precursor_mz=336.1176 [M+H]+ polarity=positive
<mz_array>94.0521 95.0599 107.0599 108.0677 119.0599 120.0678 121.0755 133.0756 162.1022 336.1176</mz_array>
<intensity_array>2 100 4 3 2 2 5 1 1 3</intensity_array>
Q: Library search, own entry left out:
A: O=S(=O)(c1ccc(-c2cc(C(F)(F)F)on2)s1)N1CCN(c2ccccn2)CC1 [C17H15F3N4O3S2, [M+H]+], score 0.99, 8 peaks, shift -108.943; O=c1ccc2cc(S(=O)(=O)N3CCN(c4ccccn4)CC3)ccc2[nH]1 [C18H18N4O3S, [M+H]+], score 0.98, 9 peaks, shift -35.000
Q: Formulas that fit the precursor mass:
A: C16H18FN3O2S (-0.2 ppm), C9H22ClN3O8 (+2.3 ppm), C13H19F2N3O3S (-3.6 ppm), C11H18F5N3OS (+3.7 ppm), C11H13F4N7O (-4.3 ppm); 32 CHNOPSFCl formulas within 5 ppm
Q: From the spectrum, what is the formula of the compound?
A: C16H18FN3O2S
Q: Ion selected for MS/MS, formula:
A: C16H19FN3O2S+
Q: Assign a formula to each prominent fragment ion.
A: 121.0755 C7H9N2+; 107.0599 C6H7N2+; 95.0599 C5H7N2+
Q: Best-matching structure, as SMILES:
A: Cc1cc(S(=O)(=O)N2CCN(c3ccccn3)CC2)ccc1F
Q: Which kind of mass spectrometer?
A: Orbitrap ID-X
Q: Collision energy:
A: NCE 45
